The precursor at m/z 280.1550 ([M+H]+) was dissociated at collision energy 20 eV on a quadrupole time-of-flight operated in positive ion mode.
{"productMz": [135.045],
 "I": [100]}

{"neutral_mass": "279.1471", "fragments": "135.045 C8H7O2+", "formula": "C15H21NO4", "groups": "carboxylic acid, amide, methoxy, benzene ring", "smiles": "COc1ccc(C(=O)N(CC(=O)O)CC(C)(C)C)cc1", "name": "2-[N-(2,2-dimethylpropyl)-1-(4-methoxyphenyl)formamido]acetic acid"}
